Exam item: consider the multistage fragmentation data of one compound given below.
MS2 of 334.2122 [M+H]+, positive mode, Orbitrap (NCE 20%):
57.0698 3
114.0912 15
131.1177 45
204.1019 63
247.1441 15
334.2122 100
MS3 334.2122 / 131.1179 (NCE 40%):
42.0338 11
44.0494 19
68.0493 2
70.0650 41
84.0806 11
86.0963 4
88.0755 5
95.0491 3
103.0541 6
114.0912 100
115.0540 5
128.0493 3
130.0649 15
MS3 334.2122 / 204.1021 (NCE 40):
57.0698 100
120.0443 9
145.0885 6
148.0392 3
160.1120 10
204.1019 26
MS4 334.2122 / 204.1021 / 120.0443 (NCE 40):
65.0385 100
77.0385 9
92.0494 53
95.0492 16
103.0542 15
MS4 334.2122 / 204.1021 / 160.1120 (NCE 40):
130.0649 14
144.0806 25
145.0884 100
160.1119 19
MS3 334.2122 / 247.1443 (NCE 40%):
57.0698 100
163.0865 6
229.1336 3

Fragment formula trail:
C18H28N3O3+, minus C12H13NO2 gives C6H15N2O+
C18H28N3O3+, minus C6H14N2O gives C12H14NO2+, minus C5H8O gives C7H6NO+
C18H28N3O3+, minus C6H14N2O gives C12H14NO2+, minus CO2 gives C11H14N+
C18H28N3O3+, minus C4H9NO gives C14H19N2O2+
Which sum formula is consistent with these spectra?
C18H27N3O3
Report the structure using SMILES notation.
CC(C)(C)C(=O)Nc1ccccc1C(=O)NCCN1CCOCC1
